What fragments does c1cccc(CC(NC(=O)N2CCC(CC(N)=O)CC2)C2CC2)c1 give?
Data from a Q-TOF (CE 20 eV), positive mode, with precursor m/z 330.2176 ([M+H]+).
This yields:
91.0546 9
126.0919 46
143.1185 44
145.1017 13
152.0713 8
169.0978 100
186.1245 56
330.2184 53
